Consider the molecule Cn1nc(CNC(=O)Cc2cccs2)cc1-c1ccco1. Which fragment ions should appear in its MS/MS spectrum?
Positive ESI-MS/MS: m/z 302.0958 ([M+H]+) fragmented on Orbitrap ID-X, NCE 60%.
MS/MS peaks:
**tall (>30%)** 161.071
**medium (5-30%)** 62.018	120.044
**short (<5%)** 65.038	92.049	97.010	118.041
